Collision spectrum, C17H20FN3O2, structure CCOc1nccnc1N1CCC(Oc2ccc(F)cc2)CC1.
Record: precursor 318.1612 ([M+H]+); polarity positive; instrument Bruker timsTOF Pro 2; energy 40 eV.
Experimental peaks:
ProductMz | Rel. Int. | assignment
:-: | :-: | :-:
97.0402 | 0.16 | C4H5N2O+
108.0561 | 0.21 | C5H6N3+
123.0560 | 0.08 | 
124.0509 | 0.91 | C5H6N3O+
124.0876 | 0.09 | 
138.0737 | 0.07 | C8H9FN+
150.0665 | 1.00 | C7H8N3O+
151.0755 | 0.14 | 
152.0825 | 0.64 | 
164.0836 | 0.08 | 
166.0979 | 0.07 | C8H12N3O+
178.0978 | 0.79 | C9H12N3O+
